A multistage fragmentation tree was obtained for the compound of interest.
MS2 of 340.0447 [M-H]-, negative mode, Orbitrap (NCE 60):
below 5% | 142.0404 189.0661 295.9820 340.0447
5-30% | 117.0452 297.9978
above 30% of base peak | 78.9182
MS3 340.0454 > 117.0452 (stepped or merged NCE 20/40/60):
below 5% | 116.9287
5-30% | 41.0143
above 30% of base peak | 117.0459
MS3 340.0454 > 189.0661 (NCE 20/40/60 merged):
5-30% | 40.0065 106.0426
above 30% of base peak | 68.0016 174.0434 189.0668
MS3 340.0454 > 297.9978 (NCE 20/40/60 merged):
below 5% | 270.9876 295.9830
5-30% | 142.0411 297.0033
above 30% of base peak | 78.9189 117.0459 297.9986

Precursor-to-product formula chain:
C17H15BrN3- -(C3H6)-> C14H9BrN3-
Q: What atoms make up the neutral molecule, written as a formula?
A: C17H16BrN3
Q: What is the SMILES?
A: CC(C)Nc1nc(-c2ccc(Br)cc2)nc2ccccc12
